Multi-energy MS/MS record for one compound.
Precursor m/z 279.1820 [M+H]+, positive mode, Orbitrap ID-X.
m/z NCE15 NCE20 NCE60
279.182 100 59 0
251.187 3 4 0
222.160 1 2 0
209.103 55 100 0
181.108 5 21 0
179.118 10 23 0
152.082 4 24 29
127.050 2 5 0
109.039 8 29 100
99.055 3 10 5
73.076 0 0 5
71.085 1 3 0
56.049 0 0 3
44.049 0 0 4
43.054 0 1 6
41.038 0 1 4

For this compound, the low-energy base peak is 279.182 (C14H23N4O2+) and the high-energy base peak is 109.039 (C5H5N2O+).
Annotated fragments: 209.103 C9H13N4O2+; 181.108 C8H13N4O+; 179.118 C10H15N2O+; 152.082 C7H10N3O+; 109.039 C5H5N2O+. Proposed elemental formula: C14H22N4O2. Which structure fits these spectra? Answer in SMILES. C1C(=O)NCCN1C(=O)c1cnn(C(CC)CC)c1C.
